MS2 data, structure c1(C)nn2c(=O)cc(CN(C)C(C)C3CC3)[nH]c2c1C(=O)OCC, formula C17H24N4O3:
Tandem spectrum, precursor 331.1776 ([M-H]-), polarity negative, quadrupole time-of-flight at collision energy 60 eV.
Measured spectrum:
           m/z    intensidade     atribuição
       65.9993             10
       90.0347              8
      106.0400             10
      118.0295             27
      132.0206              9
      133.0653             12
      135.0437             16
      137.0358             14
      146.0358             13       C7H4N3O-
      147.0436             18
      160.0514             43       C8H6N3O-
      161.0598            100
      189.0767             12       C9H9N4O-
      205.0495             14
      218.0579              8     C10H8N3O3-
      233.0812             19
CCS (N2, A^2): 181.9
